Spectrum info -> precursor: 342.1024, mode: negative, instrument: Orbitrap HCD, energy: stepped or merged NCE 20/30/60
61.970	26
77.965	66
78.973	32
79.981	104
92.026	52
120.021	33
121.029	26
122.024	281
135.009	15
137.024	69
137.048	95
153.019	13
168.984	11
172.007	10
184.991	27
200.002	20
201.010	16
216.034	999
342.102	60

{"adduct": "[M-H]-", "candidate_formulas": "C14H19FN3O4P (-0.1 ppm), C12H22FNO7S (-1.2 ppm), C10H16F3N5O5 (-2.0 ppm), C15H21NO6S (+2.1 ppm), C10H19ClF5N3O2 (+3.2 ppm); 32 CHNOPSFCl formulas within 5 ppm", "formula": "C15H21NO6S", "fragments": "216.034 C8H10NO4S-; 79.981 H2NO2S-; 77.965 NO2S-", "rdbe": "6", "smiles": "COc1ccc(OC)c(S(=O)(=O)NC2(CC(=O)O)CCCC2)c1"}
